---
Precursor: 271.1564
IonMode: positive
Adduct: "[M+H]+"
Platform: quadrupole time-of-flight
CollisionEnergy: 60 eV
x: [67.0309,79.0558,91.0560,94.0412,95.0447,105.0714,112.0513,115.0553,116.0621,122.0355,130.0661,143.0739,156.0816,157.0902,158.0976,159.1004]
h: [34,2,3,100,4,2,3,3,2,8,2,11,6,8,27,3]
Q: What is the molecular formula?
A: C15H18N4O
Q: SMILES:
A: Cc1cccc(C(C)C)c1NC(=O)c1cnc(N)cn1
Q: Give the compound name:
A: 5-amino-N-[2-methyl-6-(propan-2-yl)phenyl]pyrazine-2-carboxamide
